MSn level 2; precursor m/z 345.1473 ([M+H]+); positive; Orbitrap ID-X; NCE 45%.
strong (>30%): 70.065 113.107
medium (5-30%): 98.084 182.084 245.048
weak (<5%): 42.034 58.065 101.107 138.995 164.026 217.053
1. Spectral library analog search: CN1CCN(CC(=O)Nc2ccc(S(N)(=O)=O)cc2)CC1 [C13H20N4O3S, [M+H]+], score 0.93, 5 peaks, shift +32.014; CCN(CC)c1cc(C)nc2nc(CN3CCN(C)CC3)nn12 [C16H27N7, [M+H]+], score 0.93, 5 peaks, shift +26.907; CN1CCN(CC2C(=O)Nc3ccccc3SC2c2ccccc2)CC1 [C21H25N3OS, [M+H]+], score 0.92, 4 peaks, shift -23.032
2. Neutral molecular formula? C18H21ClN4O
3. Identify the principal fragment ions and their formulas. 245.048 C13H10ClN2O+, 182.084 C12H10N2+, 113.107 C6H13N2+, 98.084 C5H10N2+, 70.065 C4H8N+
4. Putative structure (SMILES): CN1CCN(CC(C#N)Cc2cc(-c3ccccc3Cl)on2)CC1
